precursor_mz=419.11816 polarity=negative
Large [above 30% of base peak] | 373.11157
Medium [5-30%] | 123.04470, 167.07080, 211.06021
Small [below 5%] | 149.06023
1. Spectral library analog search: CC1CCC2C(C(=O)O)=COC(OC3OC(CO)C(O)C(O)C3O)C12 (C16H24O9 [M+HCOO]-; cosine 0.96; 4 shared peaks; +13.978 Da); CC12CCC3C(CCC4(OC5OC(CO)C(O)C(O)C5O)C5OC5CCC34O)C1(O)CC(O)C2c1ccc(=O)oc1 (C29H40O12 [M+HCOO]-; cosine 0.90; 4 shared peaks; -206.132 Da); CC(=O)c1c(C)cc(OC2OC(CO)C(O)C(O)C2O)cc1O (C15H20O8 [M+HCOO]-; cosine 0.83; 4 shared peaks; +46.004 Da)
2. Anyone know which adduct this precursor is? [M+HCOO]-
3. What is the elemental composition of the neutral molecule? C16H22O10
4. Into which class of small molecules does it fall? Prenol lipids / Terpene glycosides
5. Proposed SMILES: O=C(O)C1=COC(OC2OC(CO)C(O)C(O)C2O)C2C(CO)=CCC12
6. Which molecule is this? Geniposidic acid
7. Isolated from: Eucommia ulmoides, Gardenia jasminoides and 47 more
8. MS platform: Orbitrap ID-X
9. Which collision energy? NCE 15%
